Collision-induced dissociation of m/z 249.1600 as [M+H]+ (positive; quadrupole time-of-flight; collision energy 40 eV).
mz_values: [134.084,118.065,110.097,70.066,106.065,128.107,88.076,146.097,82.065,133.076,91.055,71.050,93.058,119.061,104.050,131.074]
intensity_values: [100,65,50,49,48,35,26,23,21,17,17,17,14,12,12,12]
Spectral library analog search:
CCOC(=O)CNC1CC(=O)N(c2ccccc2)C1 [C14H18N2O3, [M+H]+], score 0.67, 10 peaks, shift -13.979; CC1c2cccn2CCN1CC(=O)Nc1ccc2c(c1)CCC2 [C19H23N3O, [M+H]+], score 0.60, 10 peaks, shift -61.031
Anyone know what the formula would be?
C14H20N2O2
Structure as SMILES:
CCC(C(=O)O)N1CCC(Nc2ccccc2)C1
Identified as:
2-[3-(phenylamino)pyrrolidin-1-yl]butanoic acid
